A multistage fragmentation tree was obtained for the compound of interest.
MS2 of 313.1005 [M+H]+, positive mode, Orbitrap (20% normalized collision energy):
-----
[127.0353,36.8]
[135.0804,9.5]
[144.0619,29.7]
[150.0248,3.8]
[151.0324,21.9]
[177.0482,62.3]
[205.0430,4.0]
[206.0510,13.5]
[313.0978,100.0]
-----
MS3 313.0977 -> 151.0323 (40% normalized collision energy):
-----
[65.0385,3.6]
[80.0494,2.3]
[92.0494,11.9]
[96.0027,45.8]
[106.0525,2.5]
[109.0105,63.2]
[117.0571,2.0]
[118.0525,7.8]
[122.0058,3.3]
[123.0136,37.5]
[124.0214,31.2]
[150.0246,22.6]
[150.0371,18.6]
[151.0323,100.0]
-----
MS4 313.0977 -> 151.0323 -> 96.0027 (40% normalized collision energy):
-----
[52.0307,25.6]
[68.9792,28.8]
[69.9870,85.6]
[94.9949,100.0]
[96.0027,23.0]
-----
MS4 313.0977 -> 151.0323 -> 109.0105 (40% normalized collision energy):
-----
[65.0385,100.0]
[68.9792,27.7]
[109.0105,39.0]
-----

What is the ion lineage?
C17H17N2O2S+ -(C10H10O2)-> C7H7N2S+ -(CH2N2)-> C6H5S+
formula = C17H16N2O2S
smiles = s1c(NC(=O)C(C)Oc2ccccc2C)nc2ccccc12
